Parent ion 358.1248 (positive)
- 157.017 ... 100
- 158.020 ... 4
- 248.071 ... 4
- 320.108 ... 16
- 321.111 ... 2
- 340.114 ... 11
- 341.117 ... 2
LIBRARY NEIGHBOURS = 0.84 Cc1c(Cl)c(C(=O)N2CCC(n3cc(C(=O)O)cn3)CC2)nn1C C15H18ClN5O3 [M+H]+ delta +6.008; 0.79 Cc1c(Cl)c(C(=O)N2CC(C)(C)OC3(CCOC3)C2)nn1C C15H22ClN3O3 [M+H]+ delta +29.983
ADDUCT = [M+H]+
FORMULA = C15H18ClF2N5O
SMILES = Cc1c(Cl)c(C(=O)Nc2cc(C3CCC(F)(F)CC3)n[nH]2)nn1C
NAME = 4-chloro-N-[3-(4,4-difluorocyclohexyl)-1H-pyrazol-5-yl]-1,5-dimethyl-1H-pyrazole-3-carboxamide
INSTRUMENT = Bruker timsTOF Pro 2
COLLISION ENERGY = 40 eV
CCS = 189.2
